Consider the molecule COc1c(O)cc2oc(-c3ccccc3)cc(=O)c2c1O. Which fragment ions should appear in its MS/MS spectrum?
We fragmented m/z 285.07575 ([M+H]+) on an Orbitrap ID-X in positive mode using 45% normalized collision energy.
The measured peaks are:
**>30%** 270.05264 [C15H10O5+]
**5-30%** 168.00519
**<5%** 105.03316 107.04890 285.07632 [C16H13O5+]
